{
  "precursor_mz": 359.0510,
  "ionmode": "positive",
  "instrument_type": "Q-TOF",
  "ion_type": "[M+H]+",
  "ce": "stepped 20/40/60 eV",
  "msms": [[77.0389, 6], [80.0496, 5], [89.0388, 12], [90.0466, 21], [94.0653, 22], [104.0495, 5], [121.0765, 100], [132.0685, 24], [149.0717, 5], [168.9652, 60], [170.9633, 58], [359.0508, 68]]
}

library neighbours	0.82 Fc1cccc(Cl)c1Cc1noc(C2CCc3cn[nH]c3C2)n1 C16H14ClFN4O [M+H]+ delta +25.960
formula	C16H15BrN4O
diagnostic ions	77.0389 = phenyl
groups	benzene ring, pyrazole, aryl bromide
name	6-{3-[(2-bromophenyl)methyl]-1,2,4-oxadiazol-5-yl}-4,5,6,7-tetrahydro-1H-indazole
smiles	Brc1ccccc1Cc1noc(C2CCc3cn[nH]c3C2)n1
